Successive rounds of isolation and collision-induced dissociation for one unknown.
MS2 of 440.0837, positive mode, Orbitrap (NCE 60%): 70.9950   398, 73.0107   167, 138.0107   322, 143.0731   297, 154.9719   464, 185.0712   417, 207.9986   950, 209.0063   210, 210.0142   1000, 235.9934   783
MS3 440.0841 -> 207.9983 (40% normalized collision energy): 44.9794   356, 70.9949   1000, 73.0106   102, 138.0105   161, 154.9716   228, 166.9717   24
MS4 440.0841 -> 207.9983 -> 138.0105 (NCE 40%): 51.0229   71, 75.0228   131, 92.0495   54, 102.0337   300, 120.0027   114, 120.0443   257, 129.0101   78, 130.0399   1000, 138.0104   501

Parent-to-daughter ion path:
C22H19ClN3O3S+ -(C12H12N2O3)-> C10H7ClNS+
Q: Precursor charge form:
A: [M+H]+
Q: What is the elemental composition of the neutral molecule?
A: C22H18ClN3O3S
Q: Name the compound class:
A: Carboxylic acids and derivatives / Amino acids, peptides, and analogues
Q: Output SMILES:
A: Cc1nc(-c2ccccc2Cl)sc1C(=O)NC(Cc1c[nH]c2ccccc12)C(=O)O
